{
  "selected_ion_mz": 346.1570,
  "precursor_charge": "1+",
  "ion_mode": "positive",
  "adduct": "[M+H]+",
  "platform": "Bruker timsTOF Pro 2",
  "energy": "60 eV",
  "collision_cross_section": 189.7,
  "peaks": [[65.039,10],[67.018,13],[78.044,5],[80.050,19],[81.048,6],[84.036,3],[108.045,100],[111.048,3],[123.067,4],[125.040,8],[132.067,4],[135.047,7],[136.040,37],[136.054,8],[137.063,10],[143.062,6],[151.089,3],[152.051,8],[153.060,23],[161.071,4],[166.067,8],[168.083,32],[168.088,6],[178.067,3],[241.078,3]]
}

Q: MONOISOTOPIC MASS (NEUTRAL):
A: 345.1489
Q: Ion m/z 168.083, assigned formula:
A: C9H11FNO+
Q: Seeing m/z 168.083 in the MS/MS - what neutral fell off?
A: C9H10N2O2
Q: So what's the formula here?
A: C18H20FN3O3
Q: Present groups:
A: amide, phenol, methoxy, aniline nitrogen, benzene ring, pyridine, piperazine
Q: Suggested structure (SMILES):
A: COc1cc(N2CCN(C(=O)c3cc(C)nc(O)c3)CC2)ccc1F
